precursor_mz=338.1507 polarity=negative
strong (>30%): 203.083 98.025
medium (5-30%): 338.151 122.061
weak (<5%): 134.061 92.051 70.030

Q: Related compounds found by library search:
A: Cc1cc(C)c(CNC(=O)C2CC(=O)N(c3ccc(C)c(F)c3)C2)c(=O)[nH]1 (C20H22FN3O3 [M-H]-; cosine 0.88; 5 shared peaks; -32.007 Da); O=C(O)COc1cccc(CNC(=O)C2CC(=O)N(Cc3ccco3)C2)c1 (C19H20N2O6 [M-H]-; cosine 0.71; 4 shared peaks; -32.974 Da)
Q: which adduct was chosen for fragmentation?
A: [M-H]-
Q: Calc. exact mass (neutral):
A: 339.1583
Q: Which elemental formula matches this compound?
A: C19H21N3O3
Q: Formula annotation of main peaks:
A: 203.083 C11H11N2O2-; 122.061 C7H8NO-; 98.025 C4H4NO2-; 70.030 C3H4NO-
Q: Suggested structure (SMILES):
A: Cc1cc(C)c(CNC(=O)C2CC(=O)N(c3ccccc3)C2)c(=O)[nH]1
Q: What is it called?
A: N-[(4,6-dimethyl-2-oxo-1,2-dihydropyridin-3-yl)methyl]-5-oxo-1-phenylpyrrolidine-3-carboxamide
Q: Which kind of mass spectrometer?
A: Bruker timsTOF Pro 2
Q: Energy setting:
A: 20/40/60 eV combined
Q: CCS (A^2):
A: 186.5
